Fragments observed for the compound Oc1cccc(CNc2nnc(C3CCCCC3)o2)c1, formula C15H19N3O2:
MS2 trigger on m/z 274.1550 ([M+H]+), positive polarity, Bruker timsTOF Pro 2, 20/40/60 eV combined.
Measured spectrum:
m/z 77.0388 -> I=287; 79.0545 -> I=80; 107.0498 -> I=1000; 274.1554 -> I=581
Collision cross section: 169.5
